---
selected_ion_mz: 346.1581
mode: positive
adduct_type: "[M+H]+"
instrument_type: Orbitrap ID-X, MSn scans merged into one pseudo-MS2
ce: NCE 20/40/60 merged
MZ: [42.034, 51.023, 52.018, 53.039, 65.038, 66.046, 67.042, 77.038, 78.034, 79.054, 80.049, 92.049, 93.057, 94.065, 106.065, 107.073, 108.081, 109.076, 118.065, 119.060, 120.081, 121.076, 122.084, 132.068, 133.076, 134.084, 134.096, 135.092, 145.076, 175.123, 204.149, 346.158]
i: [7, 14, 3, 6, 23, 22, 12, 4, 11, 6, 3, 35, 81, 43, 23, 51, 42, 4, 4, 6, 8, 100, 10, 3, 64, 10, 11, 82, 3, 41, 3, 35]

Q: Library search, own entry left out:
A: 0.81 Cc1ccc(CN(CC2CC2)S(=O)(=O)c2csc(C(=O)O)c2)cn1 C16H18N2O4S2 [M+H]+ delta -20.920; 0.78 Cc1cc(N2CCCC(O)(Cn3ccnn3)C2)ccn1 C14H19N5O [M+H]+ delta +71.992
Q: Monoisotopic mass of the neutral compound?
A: 345.1511
Q: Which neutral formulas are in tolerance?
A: C18H23N3O2S (-0.8 ppm), C15H27ClF3NS (+1.0 ppm), C18H20F5N (-2.2 ppm), C12H26Cl2FN5O (+2.8 ppm), C14H26ClF2NO4 (-3.0 ppm); 28 CHNOPSFCl formulas within 5 ppm
Q: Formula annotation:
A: C18H23N3O2S
Q: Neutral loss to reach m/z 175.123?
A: C7H9NO2S
Q: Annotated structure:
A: S(=O)(=O)(NCC1CCN(c2ccnc(C)c2)CC1)c1ccccc1
